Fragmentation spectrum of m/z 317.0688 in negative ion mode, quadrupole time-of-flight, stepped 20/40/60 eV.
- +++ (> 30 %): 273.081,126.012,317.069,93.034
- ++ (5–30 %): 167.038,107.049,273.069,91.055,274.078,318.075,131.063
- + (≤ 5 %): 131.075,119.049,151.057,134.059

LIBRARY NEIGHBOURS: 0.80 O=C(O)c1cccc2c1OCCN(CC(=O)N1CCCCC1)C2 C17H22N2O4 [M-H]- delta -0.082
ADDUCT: [M-H]-
NEUTRAL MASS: 318.0771
FORMULA: C16H15ClN2O3
FRAGMENTS: 273.081 C15H14ClN2O-; 167.038 C8H8ClN2-; 126.012 C6H5ClN-; 107.049 C7H7O-; 93.034 C6H5O-
NEUTRAL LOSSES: CO2 (carbon dioxide) to 273.081
SMILES: O=C(O)c1cccc2c1OCCN(Cc1cncc(Cl)c1)C2
